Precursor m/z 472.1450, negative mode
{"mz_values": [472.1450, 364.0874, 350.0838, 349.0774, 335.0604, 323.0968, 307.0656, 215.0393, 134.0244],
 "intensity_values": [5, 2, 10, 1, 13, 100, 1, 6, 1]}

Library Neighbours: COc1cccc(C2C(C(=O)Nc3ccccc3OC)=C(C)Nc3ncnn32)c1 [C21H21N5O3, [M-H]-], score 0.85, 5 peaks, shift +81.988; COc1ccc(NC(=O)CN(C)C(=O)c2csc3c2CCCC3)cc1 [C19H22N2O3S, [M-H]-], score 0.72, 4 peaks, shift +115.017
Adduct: [M-H]-
Formula: C25H23N5O3S
Fragments: 335.0604 C17H11N4O2S-; 323.0968 C17H15N4OS-; 215.0393 C10H7N4S-
Groups: amide, methoxy, benzene ring, thiophene
Smiles: COc1ccc(NC(=O)C2=C(C)Nc3nc(-c4cccs4)nn3C2c2ccccc2OC)cc1
Instrument: Orbitrap ID-X
Collision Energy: NCE 30%
